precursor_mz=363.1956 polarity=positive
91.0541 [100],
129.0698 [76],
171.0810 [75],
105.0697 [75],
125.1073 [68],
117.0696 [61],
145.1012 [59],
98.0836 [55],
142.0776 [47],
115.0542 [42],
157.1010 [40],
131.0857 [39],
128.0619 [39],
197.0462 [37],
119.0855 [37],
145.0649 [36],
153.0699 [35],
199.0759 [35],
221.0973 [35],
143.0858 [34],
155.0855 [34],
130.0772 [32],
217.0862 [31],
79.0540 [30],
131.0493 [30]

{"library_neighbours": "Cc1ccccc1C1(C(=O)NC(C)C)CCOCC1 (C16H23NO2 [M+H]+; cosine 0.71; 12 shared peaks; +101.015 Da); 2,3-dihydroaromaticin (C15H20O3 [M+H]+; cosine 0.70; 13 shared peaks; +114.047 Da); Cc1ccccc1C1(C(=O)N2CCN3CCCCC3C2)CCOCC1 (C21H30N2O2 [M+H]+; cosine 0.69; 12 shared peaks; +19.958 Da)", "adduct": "[M+H-2H2O]+", "neutral_mass": "398.2093", "formula": "C24H30O5", "precursor_ion": "C24H27O3+", "fragments": "171.0810 C12H11O+; 129.0698 C10H9+; 117.0696 C9H9+; 105.0697 C8H9+; 91.0541 C7H7+", "name": "beraprost", "smiles": "CC#CCC(C)C(O)C=CC1C(O)CC2Oc3c(CCCC(=O)O)cccc3C21", "instrument": "Orbitrap ID-X", "collision_energy": "60% (normalized)"}
